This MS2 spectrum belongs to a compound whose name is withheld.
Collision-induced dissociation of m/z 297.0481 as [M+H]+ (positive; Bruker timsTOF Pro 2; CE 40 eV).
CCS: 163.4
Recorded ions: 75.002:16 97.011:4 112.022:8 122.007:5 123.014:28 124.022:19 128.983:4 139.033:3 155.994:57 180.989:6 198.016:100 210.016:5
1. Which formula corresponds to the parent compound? C11H12N4O2S2
2. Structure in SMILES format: CC(=O)NCC(=O)Nc1nc(-c2sccc2C)ns1
